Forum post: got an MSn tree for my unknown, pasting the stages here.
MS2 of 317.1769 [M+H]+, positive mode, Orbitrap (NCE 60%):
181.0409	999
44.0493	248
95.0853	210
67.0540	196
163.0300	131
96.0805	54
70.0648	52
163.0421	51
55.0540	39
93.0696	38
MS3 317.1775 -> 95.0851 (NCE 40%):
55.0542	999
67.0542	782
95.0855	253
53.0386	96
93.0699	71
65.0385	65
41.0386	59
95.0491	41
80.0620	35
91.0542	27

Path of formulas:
C17H22FN4O+ -(C10H11FN4O)-> C7H11+
Composition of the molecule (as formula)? C17H21FN4O
Proposed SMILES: C12(CCCN1C(=O)c1cc(F)cc3[nH]cnc13)CCN(C)CC2
